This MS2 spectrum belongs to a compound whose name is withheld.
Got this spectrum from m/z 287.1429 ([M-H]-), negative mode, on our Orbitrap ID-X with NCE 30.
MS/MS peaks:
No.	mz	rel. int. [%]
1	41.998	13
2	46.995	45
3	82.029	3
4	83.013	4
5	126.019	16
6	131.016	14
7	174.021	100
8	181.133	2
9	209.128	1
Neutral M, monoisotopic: 288.1508. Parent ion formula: C13H23N2O3S-. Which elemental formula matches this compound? C13H24N2O3S. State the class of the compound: Organic acids and derivatives / Carboxylic acids and derivatives. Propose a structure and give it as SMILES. CSCCC(NC(=O)N1CC(C)CC(C)C1)C(=O)O.
